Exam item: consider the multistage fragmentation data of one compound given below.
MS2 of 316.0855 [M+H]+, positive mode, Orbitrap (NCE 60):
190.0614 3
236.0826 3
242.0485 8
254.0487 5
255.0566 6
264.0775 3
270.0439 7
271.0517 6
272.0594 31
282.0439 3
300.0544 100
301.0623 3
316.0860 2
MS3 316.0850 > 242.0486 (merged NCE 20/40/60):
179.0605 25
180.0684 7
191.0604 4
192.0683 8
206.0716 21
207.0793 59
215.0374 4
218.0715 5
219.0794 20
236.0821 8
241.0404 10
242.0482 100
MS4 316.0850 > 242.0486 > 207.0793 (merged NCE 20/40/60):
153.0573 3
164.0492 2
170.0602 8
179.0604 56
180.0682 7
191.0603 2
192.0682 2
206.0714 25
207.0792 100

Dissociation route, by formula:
C16H15ClN3O2+ -(C3H6O2)-> C13H9ClN3+ -(Cl)-> C13H9N3+
formula	C16H14ClN3O2
smiles	COc1cc2ncnc(Nc3cccc(Cl)c3)c2cc1OC
name	Tyrphostin
